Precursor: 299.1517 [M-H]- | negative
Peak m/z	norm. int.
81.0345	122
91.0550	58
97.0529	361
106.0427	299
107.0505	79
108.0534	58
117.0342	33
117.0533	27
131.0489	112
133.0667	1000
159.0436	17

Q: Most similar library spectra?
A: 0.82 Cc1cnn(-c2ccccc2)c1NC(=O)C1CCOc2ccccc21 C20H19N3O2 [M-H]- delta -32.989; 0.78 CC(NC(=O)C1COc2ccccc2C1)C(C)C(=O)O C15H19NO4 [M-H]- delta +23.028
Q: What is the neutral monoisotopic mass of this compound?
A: 300.1586
Q: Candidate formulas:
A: C16H20N4O2 (+1.2 ppm), C13H21FN4O3 (-2.6 ppm), C11H20F4N4O (+5.5 ppm); 25 CHNOPSFCl formulas within 10 ppm
Q: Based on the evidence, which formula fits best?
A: C16H20N4O2
Q: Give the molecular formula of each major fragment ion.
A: 133.0667 C9H9O-; 131.0489 C9H7O-; 106.0427 C5H4N3-; 97.0529 C3H5N4-; 81.0345 C5H5O-
Q: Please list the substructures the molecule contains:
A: amide, benzene ring
Q: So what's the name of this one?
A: N-{[4-(propan-2-yl)-4H-1,2,4-triazol-3-yl]methyl}-3,4-dihydro-2H-1-benzopyran-4-carboxamide
Q: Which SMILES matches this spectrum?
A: CC(C)n1cnnc1CNC(=O)C1CCOc2ccccc21
Q: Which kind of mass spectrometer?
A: Bruker timsTOF Pro 2
Q: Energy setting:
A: 60 eV
Q: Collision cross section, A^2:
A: 169.9
